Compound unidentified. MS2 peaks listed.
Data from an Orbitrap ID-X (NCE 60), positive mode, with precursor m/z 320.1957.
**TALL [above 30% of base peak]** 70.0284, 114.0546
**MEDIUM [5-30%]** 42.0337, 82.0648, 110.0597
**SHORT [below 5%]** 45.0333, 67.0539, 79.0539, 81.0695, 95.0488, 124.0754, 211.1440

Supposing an [M+H]+ ion, M works out to 320.1957 - 1.0073 = 319.1884 Da.
Entry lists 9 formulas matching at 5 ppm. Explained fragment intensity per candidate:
C11H26N7O2P -0.4 ppm, 100%
C12H26ClN7O -1.0 ppm, 54%
C10H22FN9O2 +1.2 ppm, 100%
C17H25N3O3 -3.7 ppm, 100%
C13H21N9O +4.8 ppm, 54%
Rather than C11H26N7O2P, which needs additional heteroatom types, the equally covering C17H25N3O3 is selected (-3.7 ppm, RDBE 7).
The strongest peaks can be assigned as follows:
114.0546 C5H8NO2+, loss of C12H18N2O
110.0597 C6H8NO+, loss of C11H18N2O2
82.0648 C5H8N+, loss of C12H18N2O3
70.0284 C3H4NO+, loss of C14H22N2O2
42.0337 C2H4N+, loss of C15H22N2O3
Cleavage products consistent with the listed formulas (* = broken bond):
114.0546 *C(=O)N1CCOCC1
110.0597 *Oc1ccncc1C
82.0648 *C1CCN(*)CC1
The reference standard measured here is 4-(4-{[(3-methylpyridin-4-yl)oxy]methyl}piperidine-1-carbonyl)morpholine, C17H25N3O3, Cc1cnccc1OCC1CCN(C(=O)N2CCOCC2)CC1.
